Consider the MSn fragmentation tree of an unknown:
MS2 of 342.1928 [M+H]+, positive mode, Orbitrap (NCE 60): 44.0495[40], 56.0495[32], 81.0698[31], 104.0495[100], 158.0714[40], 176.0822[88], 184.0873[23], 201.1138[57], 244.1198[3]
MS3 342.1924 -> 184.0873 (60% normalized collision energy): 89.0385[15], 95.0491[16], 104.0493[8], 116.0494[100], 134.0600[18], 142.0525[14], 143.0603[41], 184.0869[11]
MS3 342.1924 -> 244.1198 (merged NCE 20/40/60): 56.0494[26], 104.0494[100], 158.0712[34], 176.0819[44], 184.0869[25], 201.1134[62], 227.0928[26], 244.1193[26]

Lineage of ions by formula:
C18H24N5O2+ -(C7H14N2O2)-> C11H10N3+
C18H24N5O2+ -(C6H10O)-> C12H14N5O+
Formula	C18H23N5O2
Smiles	n12c(nnc1-c1ccccc1)CN(C(=O)NC1CCC(O)CC1)CC2
